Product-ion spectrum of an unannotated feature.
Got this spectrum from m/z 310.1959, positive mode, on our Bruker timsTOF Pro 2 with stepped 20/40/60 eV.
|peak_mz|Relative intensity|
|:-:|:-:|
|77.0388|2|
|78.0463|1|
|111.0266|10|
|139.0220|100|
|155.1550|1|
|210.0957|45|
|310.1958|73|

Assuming [M+H]+, subtracting the adduct gives 310.1959 - 1.0073 = 309.1886 Da for the neutral.
Formula: C16H27N3OS, +3.7 ppm, RDBE 5 (one of 17 candidates at 10 ppm).
Given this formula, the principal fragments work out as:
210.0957 C11H16NOS+, loss of C5H12N2
139.0220 C7H7OS+, loss of C9H21N3
111.0266 C6H7S+, loss of C10H21N3O
For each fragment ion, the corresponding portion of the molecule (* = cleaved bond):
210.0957 *CC(C)CNC(=O)c1cc(C)sc1C
139.0220 *C(=O)c1cc(C)sc1C
111.0266 *c1cc(C)sc1C
Confirmed: Cc1cc(C(=O)NCC(C)CN2CCN(C)CC2)c(C)s1 (C16H27N3OS).
